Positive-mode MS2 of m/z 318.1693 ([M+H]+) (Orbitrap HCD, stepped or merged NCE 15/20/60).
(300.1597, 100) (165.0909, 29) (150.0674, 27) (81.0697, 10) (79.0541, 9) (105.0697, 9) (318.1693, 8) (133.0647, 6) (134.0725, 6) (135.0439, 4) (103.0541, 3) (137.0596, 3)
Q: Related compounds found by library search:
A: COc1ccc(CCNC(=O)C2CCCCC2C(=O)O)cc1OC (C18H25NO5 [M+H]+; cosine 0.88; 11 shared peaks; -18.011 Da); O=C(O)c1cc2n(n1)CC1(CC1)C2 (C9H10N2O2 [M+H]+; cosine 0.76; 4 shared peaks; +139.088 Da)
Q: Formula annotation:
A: C18H23NO4
Q: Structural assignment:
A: C12=C(CCCC1)C(O)N(CCc1ccc(OC)c(OC)c1)C2=O
